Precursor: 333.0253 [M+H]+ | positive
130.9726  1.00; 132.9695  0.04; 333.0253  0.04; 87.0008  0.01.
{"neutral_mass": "332.0168", "formula": "C11H13ClN4O2S2", "smiles": "n1nc(CNS(=O)(=O)C2CC2)cn1Cc1sccc1Cl", "instrument": "Bruker timsTOF Pro 2", "collision_energy": "stepped 20/40/60 eV", "ccs": "173.0"}
